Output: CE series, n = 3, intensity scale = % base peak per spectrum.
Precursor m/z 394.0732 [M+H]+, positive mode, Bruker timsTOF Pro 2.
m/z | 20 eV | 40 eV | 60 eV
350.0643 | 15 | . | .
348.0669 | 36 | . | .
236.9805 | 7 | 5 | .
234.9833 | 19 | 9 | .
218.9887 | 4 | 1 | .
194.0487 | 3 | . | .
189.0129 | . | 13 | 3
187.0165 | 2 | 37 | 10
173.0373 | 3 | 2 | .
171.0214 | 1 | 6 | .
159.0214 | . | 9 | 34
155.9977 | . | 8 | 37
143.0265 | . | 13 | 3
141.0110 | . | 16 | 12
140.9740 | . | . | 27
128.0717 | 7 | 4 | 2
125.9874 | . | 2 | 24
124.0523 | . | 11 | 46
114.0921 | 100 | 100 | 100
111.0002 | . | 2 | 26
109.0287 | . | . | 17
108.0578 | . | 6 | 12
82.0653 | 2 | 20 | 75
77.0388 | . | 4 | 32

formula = C15H20ClNO7S
smiles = COCC1(C(=O)O)CCCN1S(=O)(=O)c1cc(Cl)c(OC)cc1OC
